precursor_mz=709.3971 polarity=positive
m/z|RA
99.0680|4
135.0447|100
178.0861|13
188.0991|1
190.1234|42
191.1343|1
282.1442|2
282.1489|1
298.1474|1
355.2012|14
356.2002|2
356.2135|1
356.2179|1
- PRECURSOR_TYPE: [2M+H]+
- neutral_monoisotopic_mass: 354.1943
- Best-fit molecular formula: C21H26N2O3
- Assign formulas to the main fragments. 355.2012 C21H27N2O3+; 190.1234 C12H16NO+; 135.0447 C8H7O2+
- What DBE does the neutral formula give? 10
- In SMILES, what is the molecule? CN(CC1OCCN(C)C1c1ccccc1)C(=O)c1cccc(CO)c1
- Which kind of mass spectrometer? Bruker timsTOF Pro 2
- Collision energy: 60 eV
- Collision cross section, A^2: 263.1
